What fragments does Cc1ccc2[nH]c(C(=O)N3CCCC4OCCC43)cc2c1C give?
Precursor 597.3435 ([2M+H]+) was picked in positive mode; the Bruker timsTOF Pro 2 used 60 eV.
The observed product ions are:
mz: [172.076, 128.108, 126.091, 110.096, 154.086, 111.081]
RelativeIntensity: [100, 23, 8, 6, 6, 5]
assignment: ["C11H10NO+", "C7H14NO+", "C7H12NO+", "C7H12N+", "C8H12NO2+", "C7H11O+"]
CCS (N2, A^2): 238.5
